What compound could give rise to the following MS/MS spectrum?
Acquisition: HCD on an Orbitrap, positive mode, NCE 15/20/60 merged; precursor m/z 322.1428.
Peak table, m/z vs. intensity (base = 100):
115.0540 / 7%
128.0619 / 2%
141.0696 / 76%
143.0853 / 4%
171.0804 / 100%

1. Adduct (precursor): [M+H]+
2. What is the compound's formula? C20H19NO3
3. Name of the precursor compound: 1-(1,3-benzodioxol-5-yl)-N-[(2-methoxynaphthalen-1-yl)methyl]methanamine
4. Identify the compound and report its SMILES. c1cc2c(cc1CNCc1c(OC)ccc3ccccc13)OCO2
